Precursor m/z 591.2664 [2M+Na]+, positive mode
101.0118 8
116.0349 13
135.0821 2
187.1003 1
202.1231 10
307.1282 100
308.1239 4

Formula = C14H16N6O
Fragments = 307.1282 C14H16N6NaO+
Smiles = COc1ccc(C)cc1CN(C)c1ccc2nnnn2n1
Instrument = Bruker timsTOF Pro 2
Collision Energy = stepped 20/40/60 eV
Ccs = 244.8
